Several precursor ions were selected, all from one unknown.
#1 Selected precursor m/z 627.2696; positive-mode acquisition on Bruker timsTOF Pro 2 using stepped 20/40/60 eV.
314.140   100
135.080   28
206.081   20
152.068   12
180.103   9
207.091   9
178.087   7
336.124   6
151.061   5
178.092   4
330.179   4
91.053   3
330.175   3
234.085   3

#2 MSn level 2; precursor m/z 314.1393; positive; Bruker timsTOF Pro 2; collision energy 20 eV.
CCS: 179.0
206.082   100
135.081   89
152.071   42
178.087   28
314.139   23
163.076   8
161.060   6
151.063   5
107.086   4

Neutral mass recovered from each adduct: 313.1312 from 627.2696 as [2M+H]+; 313.1320 from 314.1393 as [M+H]+.
Which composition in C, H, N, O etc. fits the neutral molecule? C18H19NO4
What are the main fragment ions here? from the [2M+H]+ precursor, 314.140 C18H20NO4+, 206.081 C11H12NO3+, 180.103 C10H14NO2+, 178.087 C10H12NO2+, 135.080 C9H11O+
SMILES: Cc1ccc(OC(C)C(=O)Nc2ccc3c(c2)OCCO3)cc1
